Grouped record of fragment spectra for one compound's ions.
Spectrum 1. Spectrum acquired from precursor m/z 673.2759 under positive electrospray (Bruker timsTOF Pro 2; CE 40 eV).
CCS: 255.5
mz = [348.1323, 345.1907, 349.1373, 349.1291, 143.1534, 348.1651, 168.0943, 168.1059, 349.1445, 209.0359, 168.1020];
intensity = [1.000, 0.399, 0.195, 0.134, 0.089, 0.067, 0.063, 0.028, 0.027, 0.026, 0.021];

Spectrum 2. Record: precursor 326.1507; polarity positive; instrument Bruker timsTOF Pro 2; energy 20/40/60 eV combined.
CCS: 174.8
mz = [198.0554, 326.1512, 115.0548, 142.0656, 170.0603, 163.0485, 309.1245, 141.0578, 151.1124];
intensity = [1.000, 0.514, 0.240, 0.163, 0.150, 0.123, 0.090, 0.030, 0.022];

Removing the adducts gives 325.1433 from 673.2759 as [2M+Na]+; 325.1434 from 326.1507 as [M+H]+.
1. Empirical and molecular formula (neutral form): C18H19N3O3
2. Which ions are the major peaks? from the [2M+Na]+ precursor, 348.1323 C18H19N3NaO3+
3. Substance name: 2-[1-(3-phenoxypyridine-2-carbonyl)pyrrolidin-3-yl]acetamide
4. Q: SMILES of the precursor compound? NC(=O)CC1CCN(C(=O)c2ncccc2Oc2ccccc2)C1
